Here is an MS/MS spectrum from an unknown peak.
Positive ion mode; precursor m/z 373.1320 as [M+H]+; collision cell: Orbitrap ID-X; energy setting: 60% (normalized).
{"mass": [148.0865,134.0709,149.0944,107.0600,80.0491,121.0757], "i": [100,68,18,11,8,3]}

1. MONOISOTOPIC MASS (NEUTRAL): 372.1256
2. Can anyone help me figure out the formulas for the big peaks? 149.0944 C8H11N3+; 148.0865 C8H10N3+; 134.0709 C7H8N3+
3. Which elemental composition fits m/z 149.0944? C8H11N3+
4. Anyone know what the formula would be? C18H20N4O3S
5. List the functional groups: lactam; aniline nitrogen; sulfonamide; benzene ring; pyrimidine
6. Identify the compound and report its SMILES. Cc1ncc(NS(=O)(=O)c2ccc3c(c2)CCCC(=O)N3)c(C2CC2)n1
